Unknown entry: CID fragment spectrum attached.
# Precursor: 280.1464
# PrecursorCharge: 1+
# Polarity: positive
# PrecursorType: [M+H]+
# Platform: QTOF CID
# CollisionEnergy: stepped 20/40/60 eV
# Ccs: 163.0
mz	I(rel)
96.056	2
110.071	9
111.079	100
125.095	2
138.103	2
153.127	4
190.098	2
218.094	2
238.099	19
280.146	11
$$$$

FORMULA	C14H18FN3O2
SMILES	Cc1nnc(COc2ccc(F)cc2OC(C)C)n1C
NAME	3-{[4-fluoro-2-(propan-2-yloxy)phenoxy]methyl}-4,5-dimethyl-4H-1,2,4-triazole
